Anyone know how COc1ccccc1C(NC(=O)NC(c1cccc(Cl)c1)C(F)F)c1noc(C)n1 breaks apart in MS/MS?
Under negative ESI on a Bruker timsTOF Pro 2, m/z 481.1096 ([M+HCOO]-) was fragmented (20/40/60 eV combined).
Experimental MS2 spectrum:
strong (>30%): 83.0248 144.0565 218.0934
medium (5-30%): 186.0670 415.0970 435.1037
weak (<5%): 159.0562 244.0728 245.0800 310.0751
